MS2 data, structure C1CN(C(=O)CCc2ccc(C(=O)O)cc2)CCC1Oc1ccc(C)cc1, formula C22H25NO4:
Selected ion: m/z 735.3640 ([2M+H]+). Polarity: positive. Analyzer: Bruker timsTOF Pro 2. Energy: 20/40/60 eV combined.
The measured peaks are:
above 30% of base peak at m/z 368.1863 [C22H26NO4+].
5-30% at m/z 84.0815 [C5H10N+], 192.1390 [C12H18NO+], 260.1286 [C15H18NO3+].
below 5% at m/z 149.0604 [C9H9O2+], 350.1758 [C22H24NO3+].
CCS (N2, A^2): 284.9
